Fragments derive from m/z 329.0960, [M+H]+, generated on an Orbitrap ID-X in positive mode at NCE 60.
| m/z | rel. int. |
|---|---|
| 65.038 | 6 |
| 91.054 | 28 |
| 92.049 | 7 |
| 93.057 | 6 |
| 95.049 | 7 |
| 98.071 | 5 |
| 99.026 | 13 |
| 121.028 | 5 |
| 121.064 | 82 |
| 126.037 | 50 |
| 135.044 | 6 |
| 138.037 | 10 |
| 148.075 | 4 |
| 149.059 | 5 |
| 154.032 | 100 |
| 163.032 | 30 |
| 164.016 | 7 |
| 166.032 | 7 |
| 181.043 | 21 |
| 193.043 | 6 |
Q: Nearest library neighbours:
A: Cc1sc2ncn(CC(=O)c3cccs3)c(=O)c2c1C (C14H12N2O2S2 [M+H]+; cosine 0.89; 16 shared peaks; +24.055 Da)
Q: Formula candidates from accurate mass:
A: C17H16N2O3S (+1.7 ppm), C16H18ClFO4 (+2.9 ppm), C9H20N4O5S2 (+3.7 ppm); 38 CHNOPSFCl formulas within 5 ppm
Q: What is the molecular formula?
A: C17H16N2O3S
Q: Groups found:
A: ketone, methoxy, benzene ring, thiophene, pyrimidine
Q: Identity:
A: 3-[2-(3-methoxyphenyl)-2-oxoethyl]-5,6-dimethylthieno[2,3-d]pyrimidin-4(3H)-one
Q: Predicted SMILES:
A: COc1cccc(C(=O)Cn2cnc3sc(C)c(C)c3c2=O)c1
